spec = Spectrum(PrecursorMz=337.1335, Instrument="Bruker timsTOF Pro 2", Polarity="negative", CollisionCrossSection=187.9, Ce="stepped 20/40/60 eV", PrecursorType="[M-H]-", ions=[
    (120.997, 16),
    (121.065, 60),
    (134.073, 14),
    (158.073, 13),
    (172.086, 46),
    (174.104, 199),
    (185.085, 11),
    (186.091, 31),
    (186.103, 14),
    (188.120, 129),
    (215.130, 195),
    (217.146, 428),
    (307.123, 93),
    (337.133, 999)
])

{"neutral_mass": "338.1413", "precursor_ion": "C15H21N4O3S-", "fragments": "307.123 C14H19N4O2S-; 217.146 C12H17N4-; 215.130 C12H15N4-; 188.120 C11H14N3-; 174.104 C10H12N3-", "neutral_losses": "CH2O (formaldehyde) to 307.123", "formula": "C15H22N4O3S", "rdbe": "7", "groups": "sulfonamide; pyrrolidine", "name": "3-cyclopropyl-5-[(3R,4R)-4-cyclopropyl-1-(oxetane-3-sulfonyl)pyrrolidin-3-yl]-1H-1,2,4-triazole", "smiles": "O=S(=O)(C1COC1)N1CC(c2nc(C3CC3)n[nH]2)C(C2CC2)C1"}
